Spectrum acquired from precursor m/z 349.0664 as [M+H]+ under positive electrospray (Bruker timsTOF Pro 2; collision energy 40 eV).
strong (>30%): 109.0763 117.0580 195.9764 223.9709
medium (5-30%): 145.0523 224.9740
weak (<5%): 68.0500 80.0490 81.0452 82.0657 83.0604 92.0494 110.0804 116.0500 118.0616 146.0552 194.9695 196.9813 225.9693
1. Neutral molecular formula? C15H17BrN4O
2. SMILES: Cn1cc(CCNC(=O)c2cc(Br)cnc2C2CC2)cn1
